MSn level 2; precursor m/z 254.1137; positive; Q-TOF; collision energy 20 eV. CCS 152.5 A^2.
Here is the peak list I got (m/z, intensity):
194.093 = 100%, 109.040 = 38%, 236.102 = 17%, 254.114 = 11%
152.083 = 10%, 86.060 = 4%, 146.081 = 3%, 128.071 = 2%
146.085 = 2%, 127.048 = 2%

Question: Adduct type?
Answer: [M+H]+
Question: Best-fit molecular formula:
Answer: C11H15N3O4
Question: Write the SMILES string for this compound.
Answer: Cc1cc(C(=O)N2CCOCC2CC(=O)O)n[nH]1
